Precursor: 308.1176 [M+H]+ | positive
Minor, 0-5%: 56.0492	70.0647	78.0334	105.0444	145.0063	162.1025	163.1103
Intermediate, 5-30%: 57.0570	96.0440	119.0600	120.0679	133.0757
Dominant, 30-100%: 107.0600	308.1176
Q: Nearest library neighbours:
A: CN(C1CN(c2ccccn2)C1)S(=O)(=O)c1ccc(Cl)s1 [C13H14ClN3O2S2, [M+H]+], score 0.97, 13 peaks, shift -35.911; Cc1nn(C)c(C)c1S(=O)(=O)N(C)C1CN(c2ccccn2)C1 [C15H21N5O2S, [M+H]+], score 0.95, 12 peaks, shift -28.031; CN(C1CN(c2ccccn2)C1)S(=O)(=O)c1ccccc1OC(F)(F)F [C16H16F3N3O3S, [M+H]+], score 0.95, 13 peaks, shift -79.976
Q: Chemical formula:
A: C13H17N5O2S
Q: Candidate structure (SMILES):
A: CN(C1CN(c2ccccn2)C1)S(=O)(=O)c1cnn(C)c1
Q: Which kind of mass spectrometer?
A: Orbitrap ID-X
Q: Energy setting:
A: stepped or merged NCE 15/20/30/60
